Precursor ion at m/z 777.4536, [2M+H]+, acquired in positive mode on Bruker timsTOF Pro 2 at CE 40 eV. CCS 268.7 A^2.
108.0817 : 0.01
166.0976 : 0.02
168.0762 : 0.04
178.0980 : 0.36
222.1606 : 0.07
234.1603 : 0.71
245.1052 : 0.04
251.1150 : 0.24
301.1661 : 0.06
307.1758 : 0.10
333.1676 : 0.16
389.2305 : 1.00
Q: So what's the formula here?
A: C19H28N6O3
Q: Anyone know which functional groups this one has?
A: lactam; pyrazole; pyrimidine
Q: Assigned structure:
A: c1c(C2C(CNc3cc(=O)n(C)c(=O)n3C)CC(=O)N2C(C)(C)C)cnn1C
